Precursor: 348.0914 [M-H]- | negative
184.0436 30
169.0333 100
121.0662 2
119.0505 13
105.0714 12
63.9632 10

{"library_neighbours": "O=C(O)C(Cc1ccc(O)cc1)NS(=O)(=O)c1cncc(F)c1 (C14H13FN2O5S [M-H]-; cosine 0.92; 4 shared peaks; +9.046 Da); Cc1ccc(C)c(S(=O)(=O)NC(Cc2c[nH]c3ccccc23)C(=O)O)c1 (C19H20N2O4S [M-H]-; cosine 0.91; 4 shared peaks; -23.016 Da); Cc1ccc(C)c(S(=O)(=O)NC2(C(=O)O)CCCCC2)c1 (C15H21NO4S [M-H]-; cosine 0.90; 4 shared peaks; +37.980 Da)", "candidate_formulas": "C17H19NO5S (+0.8 ppm), C10H16F5N5OS (-2.6 ppm), C14H17F2NO7 (+3.9 ppm), C13H19NO10 (-6.4 ppm); 84 CHNOPSFCl formulas within 10 ppm", "formula": "C17H19NO5S", "fragments": "184.0436 C8H10NO2S-; 169.0333 C8H9O2S-; 119.0505 C8H7O-; 105.0714 C8H9-; 63.9632 O2S-", "groups": "carboxylic acid; phenol; sulfonamide; benzene ring", "smiles": "CCc1ccccc1S(=O)(=O)NC(Cc1ccc(O)cc1)C(=O)O", "instrument": "Bruker timsTOF Pro 2", "collision_energy": "40 eV", "ccs": "180.7"}
